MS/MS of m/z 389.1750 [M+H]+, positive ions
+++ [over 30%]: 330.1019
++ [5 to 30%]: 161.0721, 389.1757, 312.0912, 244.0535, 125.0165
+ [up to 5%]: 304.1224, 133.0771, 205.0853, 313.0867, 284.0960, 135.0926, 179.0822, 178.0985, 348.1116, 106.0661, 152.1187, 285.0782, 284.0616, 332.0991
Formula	C20H25ClN4O2
Precursor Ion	C20H26ClN4O2+
Fragments	330.1019 C17H17ClN3O2+, 312.0912 C17H15ClN3O+, 304.1224 C16H19ClN3O+, 125.0165 C7H6Cl+
Diagnostic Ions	125.0165 = chlorobenzyl
Groups	amide; benzene ring; pyrazole; aryl chloride
Smiles	CC(C)NC(=O)c1cnn2c1CC(CNC(=O)Cc1cccc(Cl)c1)CC2
Instrument	Bruker timsTOF Pro 2
Collision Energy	stepped 20/40/60 eV
Ccs	191.5
